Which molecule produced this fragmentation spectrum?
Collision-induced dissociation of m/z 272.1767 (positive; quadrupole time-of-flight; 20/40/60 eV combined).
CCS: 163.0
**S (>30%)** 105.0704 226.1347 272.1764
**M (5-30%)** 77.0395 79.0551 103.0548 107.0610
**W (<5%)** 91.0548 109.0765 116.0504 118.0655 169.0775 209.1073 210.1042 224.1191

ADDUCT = [M+H]+
FORMULA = C16H21N3O
SMILES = CCOCc1ccccc1CNc1cc(C)c(C)nn1
